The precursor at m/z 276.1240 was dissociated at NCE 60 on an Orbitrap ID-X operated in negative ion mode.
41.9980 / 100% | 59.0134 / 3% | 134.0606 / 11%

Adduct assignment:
[M-H]-
Write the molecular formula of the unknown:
C15H19NO4
Structure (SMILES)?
Cc1ccc(C(=O)NC2(CC(=O)O)CCOCC2)cc1
